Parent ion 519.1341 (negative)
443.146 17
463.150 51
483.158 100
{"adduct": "[M+Cl]-", "formula": "C24H23F3N6S", "smiles": "Cc1c(CN2CCC(Nc3ncnc4sc(CC(F)(F)F)cc34)CC2)ccc2[nH]c(C#N)cc12", "instrument": "Orbitrap ID-X", "collision_energy": "NCE 15"}
